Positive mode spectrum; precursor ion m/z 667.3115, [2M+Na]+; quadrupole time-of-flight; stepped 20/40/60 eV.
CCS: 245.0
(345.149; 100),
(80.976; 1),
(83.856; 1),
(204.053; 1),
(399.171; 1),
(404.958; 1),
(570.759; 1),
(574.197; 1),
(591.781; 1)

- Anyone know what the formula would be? C16H20F2N4O
- Annotated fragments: 345.149 C16H20F2N4NaO+
- Elucidated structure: CC(C)(NCc1nnc2n1CCOCC2)c1ccc(F)c(F)c1
